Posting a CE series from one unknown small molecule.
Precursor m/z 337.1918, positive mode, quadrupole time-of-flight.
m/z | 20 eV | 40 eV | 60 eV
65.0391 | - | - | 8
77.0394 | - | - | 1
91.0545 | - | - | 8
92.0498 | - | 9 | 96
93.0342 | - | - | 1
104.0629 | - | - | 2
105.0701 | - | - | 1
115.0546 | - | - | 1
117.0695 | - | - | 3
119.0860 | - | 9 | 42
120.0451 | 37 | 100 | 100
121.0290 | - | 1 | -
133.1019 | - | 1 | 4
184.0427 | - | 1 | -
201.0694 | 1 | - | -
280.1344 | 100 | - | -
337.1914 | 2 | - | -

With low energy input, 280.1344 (C18H18NO2+) is the prominent product ion; with high energy input, 120.0451 (C7H6NO+) is.
Precursor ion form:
[M+H]+
Peak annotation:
280.1344 C18H18NO2+, 120.0451 C7H6NO+, 119.0860 C9H11+, 92.0498 C6H6N+
What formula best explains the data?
C21H24N2O2
2D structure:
Cc1ccc(CCC(=O)Nc2ccc(C(=O)NC3CC3)cc2)c(C)c1
